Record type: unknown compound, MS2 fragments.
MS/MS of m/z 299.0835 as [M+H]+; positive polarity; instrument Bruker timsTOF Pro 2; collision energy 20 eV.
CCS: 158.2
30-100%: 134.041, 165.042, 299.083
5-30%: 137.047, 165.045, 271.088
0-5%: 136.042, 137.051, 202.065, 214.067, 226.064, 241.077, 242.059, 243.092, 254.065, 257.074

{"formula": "C16H11FN2O3", "smiles": "N#Cc1ccc(F)cc1COc1cccc2c1NC(=O)CO2"}
